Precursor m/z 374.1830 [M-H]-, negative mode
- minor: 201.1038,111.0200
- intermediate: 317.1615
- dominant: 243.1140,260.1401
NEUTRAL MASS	375.1907
FORMULA	C18H25N5O4
GROUPS	amide; imide; tertiary amine; urea; benzene ring
NAME	3-methyl-1-[2-({2-[(methylcarbamoyl)amino]-2-oxoethyl}[(1-phenylcyclopropyl)methyl]amino)acetyl]urea
SMILES	C1CC1(CN(CC(=O)NC(=O)NC)CC(=O)NC(=O)NC)c1ccccc1
INSTRUMENT	Bruker timsTOF Pro 2
COLLISION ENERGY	20/40/60 eV combined
CCS	187.4
